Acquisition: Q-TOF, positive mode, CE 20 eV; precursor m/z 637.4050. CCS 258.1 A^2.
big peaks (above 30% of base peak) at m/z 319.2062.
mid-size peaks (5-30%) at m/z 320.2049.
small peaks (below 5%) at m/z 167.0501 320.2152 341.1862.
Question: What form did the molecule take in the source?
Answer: [2M+H]+
Question: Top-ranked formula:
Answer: C15H30N2O3S
Question: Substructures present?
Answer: sulfonamide, morpholine
Question: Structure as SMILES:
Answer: C1(C(C)(C)CC)CCC(NS(=O)(=O)N2CCOCC2)CC1
